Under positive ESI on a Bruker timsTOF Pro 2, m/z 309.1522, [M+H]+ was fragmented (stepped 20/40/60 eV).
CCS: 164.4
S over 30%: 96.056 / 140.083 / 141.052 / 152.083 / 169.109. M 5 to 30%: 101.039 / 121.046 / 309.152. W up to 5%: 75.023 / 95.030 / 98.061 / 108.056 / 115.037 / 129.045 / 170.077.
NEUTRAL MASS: 308.1449
PRECURSOR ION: C15H19F2N4O+
FORMULA: C15H18F2N4O
SMILES: CC(NCc1nnc2n1CCOCC2)c1ccc(F)cc1F
